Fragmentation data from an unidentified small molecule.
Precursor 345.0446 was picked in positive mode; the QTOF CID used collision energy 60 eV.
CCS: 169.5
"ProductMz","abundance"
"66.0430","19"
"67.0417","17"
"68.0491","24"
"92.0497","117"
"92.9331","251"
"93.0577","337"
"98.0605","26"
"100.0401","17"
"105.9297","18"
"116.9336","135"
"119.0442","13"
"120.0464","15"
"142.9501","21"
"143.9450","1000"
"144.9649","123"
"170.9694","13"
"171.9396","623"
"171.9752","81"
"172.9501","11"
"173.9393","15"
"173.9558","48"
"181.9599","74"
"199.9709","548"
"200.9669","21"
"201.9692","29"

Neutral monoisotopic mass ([M+H]+): 345.0446 - 1.0073 = 344.0373 Da
Allowing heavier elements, C13H17BrN2O4 fits at +0.4 ppm (RDBE 6).
Major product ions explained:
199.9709 C7H7BrNO+, loss of C6H11NO3
181.9599 C7H5BrN+, loss of C6H13NO4
173.9558 C5H5BrNO+, loss of C8H13NO3
171.9752 C6H7BrN+, loss of C7H11NO4
171.9396 C5H3BrNO+, loss of C8H15NO3
143.9450 C4H3BrN+, loss of C9H15NO4
93.0577 C6H7N+, loss of C7H11BrNO4
92.0497 C6H6N+, loss of C7H12BrNO4
Cleavage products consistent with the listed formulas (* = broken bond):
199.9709 *C(=O)c1cc(Br)cn1CC
173.9558 *C(=O)c1cc(Br)cn1*
171.9752 *c1cc(Br)cn1CC
171.9396 *C(=O)c1cc(Br)cn1*
Everything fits CCn1cc(Br)cc1C(=O)N1CCC(OC)(C(=O)O)C1, a C13H17BrN2O4 molecule.
